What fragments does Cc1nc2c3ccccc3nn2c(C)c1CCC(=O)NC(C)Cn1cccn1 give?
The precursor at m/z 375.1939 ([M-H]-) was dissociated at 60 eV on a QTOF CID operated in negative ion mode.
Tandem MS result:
data = {67.031: (999, "C3H3N2-"), 104.050: 82, 117.045: 54, 132.057: (79, "C7H6N3-"), 142.044: 123, 153.060: 136, 167.072: 70, 180.086: 44, 182.076: 34, 196.086: (52, "C12H10N3-"), 196.092: 50, 196.113: 211, 208.089: (45, "C13H10N3-"), 209.094: 42, 224.121: 46}
CCS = 188.9
